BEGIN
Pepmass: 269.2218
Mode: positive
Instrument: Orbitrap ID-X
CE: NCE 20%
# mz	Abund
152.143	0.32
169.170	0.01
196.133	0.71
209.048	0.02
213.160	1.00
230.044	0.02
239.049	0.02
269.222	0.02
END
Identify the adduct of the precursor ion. [M+H]+
Neutral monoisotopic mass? 268.2151
Neutral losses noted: C4H8 (butene) to 213.160
Which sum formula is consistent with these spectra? C15H28N2O2
Contained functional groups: primary amine, carbamate, piperidine
Compound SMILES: CC(C)(C)OC(=O)N1CCC2(CCCCC2N)CC1
